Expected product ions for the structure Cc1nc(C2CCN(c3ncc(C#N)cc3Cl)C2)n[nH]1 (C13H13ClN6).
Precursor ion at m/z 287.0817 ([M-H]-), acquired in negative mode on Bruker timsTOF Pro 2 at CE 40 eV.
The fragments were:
{picco 116.026: 10 <C6H2N3-> / picco 117.046: 3 <C7H5N2-> / picco 118.041: 6 <C6H4N3-> / picco 120.057: 3 <C6H6N3-> / picco 121.065: 6 <C6H7N3-> / picco 122.073: 100 <C6H8N3-> / picco 142.041: 6 <C8H4N3-> / picco 152.003: 10 <C6H3ClN3->}
CCS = 170.5
